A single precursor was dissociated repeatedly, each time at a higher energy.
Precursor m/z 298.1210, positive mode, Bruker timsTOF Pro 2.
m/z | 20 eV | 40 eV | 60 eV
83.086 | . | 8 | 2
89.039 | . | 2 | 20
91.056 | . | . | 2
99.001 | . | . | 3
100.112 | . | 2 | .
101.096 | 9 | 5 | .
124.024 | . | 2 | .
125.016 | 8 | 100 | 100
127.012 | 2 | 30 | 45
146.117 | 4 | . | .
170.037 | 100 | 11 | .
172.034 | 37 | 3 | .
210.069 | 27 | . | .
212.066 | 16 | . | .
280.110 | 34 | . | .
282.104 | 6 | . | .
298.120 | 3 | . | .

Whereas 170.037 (C8H9ClNO+) is the most intense fragment under gentle conditions, 125.016 (C7H6Cl+) prevails under harsh ones.
{"adduct": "[M+H]+", "fragments": "280.110 C15H19ClNO2+; 210.069 C11H13ClNO+; 170.037 C8H9ClNO+; 125.016 C7H6Cl+; 89.039 C7H5+", "formula": "C15H20ClNO3", "smiles": "CC(C)(NC(=O)Cc1cccc(Cl)c1)C(C)(C)C(=O)O"}
